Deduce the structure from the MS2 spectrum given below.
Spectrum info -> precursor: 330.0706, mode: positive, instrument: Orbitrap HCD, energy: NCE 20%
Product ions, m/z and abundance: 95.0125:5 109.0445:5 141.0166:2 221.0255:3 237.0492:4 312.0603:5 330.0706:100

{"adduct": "[M+H]+", "formula": "C16H12FN3O2S", "smiles": "O=C(Nc1ccc(SCc2ccccc2F)nn1)c1ccco1"}
